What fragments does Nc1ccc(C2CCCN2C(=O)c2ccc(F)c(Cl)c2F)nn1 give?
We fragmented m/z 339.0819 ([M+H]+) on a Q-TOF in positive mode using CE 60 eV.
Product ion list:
77.0384[9] [C6H5+]; 104.0498[11] [C7H6N+]; 131.0606[17] [C8H7N2+]; 133.0637[100]; 146.0716[18] [C8H8N3+]; 146.9807[13] [C6H2ClF2+]; 148.0871[23] [C8H10N3+]; 174.9779[21]
